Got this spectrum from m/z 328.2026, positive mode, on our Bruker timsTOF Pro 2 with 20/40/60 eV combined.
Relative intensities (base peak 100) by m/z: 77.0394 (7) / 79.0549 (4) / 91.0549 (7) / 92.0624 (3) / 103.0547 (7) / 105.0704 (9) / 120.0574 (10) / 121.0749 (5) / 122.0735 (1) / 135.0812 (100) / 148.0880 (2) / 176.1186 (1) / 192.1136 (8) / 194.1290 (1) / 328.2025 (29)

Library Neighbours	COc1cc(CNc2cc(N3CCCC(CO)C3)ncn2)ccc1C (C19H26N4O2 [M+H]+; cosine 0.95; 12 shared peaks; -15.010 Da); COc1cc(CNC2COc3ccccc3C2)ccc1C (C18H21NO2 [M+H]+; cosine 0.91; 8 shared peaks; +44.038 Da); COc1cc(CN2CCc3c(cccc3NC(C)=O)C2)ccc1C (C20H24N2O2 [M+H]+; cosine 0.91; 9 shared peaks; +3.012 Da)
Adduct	[M+H]+
Neutral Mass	327.1947
Candidate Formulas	C19H25N3O2 (+2.0 ppm), C18H30ClNO2 (-3.6 ppm), C11H29N5O4S (+4.0 ppm), C14H31FNO4P (-6.6 ppm); 27 CHNOPSFCl formulas within 10 ppm
Formula	C19H25N3O2
Diagnostic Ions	91.0549 = benzyl/tropylium, 77.0394 = phenyl
Groups	alcohol; methoxy; benzene ring; pyridine; piperidine
Smiles	COc1cc(CNc2cccnc2N2CCC(O)CC2)ccc1C
